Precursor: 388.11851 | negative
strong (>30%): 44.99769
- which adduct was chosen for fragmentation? [M+HCOO]-
- Formula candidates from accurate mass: C10H17F4N7S (+0.2 ppm), C17H18ClN5O (+0.9 ppm), C7H18F5N7OS (-3.1 ppm), C17H20F3NOS (-4.3 ppm); 37 CHNOPSFCl formulas within 5 ppm
- Elemental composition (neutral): C17H18ClN5O
- Functional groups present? benzene ring, pyrrolidine, pyrimidine, aryl chloride
- Structure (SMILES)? CCc1cc(N2CCC(Oc3ccc(Cl)cc3)C2)n2ncnc2n1
- Which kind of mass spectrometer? Orbitrap ID-X
- Energy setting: 20% (normalized)
